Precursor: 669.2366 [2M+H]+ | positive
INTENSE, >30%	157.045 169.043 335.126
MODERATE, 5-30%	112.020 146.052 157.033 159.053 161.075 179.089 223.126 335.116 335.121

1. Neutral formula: C17H19FN2O2S
2. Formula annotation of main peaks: 169.043 C7H9N2OS+
3. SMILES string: O=C(NCc1ccsc1)NCC1CCOC1c1ccc(F)cc1
4. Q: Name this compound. 3-{[(2R,3S)-2-(4-fluorophenyl)oxolan-3-yl]methyl}-1-[(thiophen-3-yl)methyl]urea
5. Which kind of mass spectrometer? Bruker timsTOF Pro 2
6. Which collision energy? 40 eV
7. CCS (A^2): 246.9
